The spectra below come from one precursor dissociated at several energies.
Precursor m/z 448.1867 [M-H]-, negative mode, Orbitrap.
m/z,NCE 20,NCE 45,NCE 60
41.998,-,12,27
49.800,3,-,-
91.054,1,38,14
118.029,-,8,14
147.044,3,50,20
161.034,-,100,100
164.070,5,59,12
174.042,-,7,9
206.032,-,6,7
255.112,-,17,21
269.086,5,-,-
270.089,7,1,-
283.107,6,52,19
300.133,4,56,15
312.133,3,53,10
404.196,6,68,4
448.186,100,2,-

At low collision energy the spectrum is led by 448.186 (C25H26N3O5-); at high energy, 161.034 (C8H5N2O2-) takes over.
FORMULA	C25H27N3O5
SMILES	O=C(NC(Cc1ccccc1)C(=O)O)C1CCC(Cn2c(=O)[nH]c3ccccc3c2=O)CC1
